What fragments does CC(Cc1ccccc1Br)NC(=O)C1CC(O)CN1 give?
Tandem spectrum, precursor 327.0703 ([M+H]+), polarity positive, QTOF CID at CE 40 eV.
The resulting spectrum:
over 30%: 86.0612 [C4H8NO+] / 168.9653 [C7H6Br+]
5 to 30%: 68.0510 [C4H6N+] / 196.9964 [C9H10Br+] / 214.0231 [C9H13BrN+]
up to 5%: 118.0786 [C9H10+]
